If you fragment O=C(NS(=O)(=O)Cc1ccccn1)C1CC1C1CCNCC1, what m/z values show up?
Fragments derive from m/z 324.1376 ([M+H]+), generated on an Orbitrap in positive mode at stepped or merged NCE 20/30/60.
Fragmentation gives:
#mass;Relative intensity
169.1335;286
156.0111;73
152.1068;1000
110.0598;70
108.0805;72
108.0442;101
96.0805;75
84.0441;116
